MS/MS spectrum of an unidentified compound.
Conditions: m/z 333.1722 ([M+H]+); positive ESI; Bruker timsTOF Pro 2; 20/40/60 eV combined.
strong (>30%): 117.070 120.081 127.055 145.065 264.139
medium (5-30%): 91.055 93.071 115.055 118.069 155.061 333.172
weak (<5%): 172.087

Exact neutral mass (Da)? 332.1637. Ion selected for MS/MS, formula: C20H21N4O+. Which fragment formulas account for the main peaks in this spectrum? 264.139 C18H18NO+, 145.065 C10H9O+, 127.055 C10H7+, 120.081 C8H10N+, 117.070 C9H9+, 115.055 C9H7+, 93.071 C7H9+, 91.055 C7H7+. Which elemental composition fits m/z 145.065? C10H9O+. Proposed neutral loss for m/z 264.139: C2H3N3. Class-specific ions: 91.055 = benzyl/tropylium. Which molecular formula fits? C20H20N4O. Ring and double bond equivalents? 13. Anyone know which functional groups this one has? amide, benzene ring. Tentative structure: O=C(NCc1ccccc1Cn1cncn1)C1CC1c1ccccc1.
